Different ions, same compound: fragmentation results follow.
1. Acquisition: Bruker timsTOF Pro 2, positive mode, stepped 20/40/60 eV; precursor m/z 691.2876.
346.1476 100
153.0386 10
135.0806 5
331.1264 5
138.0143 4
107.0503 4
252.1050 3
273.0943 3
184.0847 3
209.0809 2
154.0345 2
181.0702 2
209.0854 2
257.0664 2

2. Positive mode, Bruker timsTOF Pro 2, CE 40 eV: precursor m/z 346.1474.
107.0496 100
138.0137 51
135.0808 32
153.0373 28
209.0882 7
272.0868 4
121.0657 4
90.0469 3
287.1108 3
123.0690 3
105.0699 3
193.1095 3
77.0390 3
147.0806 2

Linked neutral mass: 345.1402 from 691.2876 as [2M+H]+; 345.1401 from 346.1474 as [M+H]+
1. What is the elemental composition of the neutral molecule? C19H23NO3S
2. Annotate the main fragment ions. from the [2M+H]+ precursor, 346.1476 C19H24NO3S+; 252.1050 C13H18NO2S+; 138.0143 C7H6OS+; 135.0806 C9H11O+
3. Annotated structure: CN(Cc1ccc(S(C)=O)cc1)C(=O)C(C)(C)c1ccc(O)cc1
4. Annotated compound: 2-(4-hydroxyphenyl)-N-[(4-methanesulfinylphenyl)methyl]-N,2-dimethylpropanamide
